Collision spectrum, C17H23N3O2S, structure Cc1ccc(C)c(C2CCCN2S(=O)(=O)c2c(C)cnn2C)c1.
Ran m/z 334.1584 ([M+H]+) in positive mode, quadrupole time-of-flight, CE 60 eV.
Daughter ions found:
strong (>30%): 129.071 144.094
medium (5-30%): 119.086 91.055 105.071 128.063 115.055 131.086 143.086 117.070 142.079 116.063
Ion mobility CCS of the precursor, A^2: 170.9
